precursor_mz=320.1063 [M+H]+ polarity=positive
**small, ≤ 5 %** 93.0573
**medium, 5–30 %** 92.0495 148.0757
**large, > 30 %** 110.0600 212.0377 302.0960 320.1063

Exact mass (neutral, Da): 319.0991. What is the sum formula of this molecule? C15H17N3O3S. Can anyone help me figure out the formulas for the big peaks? 302.0960 C15H16N3O2S+; 212.0377 C9H10NO3S+; 92.0495 C6H6N+. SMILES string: c1cccnc1CNC(=O)c1ccc(S(=O)(=O)N(C)C)cc1. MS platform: Orbitrap ID-X. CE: NCE 30.
